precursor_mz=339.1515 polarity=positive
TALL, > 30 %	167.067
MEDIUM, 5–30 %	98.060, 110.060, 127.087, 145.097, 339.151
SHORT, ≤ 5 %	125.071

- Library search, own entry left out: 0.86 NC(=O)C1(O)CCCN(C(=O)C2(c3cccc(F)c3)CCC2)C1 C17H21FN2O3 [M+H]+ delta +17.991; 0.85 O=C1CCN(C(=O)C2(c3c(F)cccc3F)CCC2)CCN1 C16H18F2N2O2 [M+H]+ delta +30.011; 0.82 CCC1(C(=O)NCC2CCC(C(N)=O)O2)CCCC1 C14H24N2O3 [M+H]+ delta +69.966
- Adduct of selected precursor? [M+H]+
- what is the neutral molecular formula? C17H20F2N2O3
- Composition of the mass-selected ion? C17H21F2N2O3+
- Major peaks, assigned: 167.067 C10H9F2+, 145.097 C6H13N2O2+, 127.087 C6H11N2O+, 110.060 C6H8NO+, 98.060 C5H8NO+
- Putative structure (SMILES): NC(=O)C1(O)CCN(C(=O)C2(c3ccc(F)cc3F)CCC2)CC1
- MS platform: Orbitrap ID-X
- Collision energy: 20% (normalized)
